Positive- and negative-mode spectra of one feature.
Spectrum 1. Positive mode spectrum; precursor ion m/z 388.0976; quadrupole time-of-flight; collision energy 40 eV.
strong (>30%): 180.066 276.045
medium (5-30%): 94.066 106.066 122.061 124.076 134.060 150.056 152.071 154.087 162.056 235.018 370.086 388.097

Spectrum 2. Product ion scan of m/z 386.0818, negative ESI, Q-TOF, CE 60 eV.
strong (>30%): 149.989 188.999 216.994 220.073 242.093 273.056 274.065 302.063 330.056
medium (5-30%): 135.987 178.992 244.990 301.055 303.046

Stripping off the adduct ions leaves 387.0903 from 388.0976 as [M+H]+, 387.0891 from 386.0818 as [M-H]-.
1. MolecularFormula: C18H17N3O5S
2. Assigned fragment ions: from the [M-H]- precursor, 330.056 C15H12N3O4S-; 302.063 C14H12N3O3S-; 274.065 C13H12N3O2S-; 149.989 C6H2N2OS-; 135.987 C6H2NOS-
3. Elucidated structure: O=C(Nc1nc2cc3c(cc2s1)OCCO3)c1coc(C2CCOCC2)n1
